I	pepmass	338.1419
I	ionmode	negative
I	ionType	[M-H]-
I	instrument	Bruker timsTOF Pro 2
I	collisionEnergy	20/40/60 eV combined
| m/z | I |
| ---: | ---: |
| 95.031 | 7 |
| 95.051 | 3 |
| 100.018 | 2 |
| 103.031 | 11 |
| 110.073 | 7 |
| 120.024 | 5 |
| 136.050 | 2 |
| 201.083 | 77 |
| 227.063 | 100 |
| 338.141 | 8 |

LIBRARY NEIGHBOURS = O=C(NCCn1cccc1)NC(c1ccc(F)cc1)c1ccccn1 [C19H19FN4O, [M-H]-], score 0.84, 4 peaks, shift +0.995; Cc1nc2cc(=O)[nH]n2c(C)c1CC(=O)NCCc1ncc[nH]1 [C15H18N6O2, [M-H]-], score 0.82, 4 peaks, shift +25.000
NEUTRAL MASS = 339.1495
FORMULA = C18H18FN5O
PRECURSOR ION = C18H17FN5O-
GROUPS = urea, benzene ring, pyridine, pyrazole, aryl fluoride
SMILES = Cc1nn(C)cc1NC(=O)NC(c1cccc(F)c1)c1ccccn1
